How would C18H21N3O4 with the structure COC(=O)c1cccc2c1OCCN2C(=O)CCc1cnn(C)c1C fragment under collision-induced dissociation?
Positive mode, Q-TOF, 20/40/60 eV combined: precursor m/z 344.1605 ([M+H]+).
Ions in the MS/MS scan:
312.1351	100
109.0765	93
344.1612	47
162.0556	33
151.0873	9
106.0656	4
134.0603	4
123.0923	3
79.0550	3
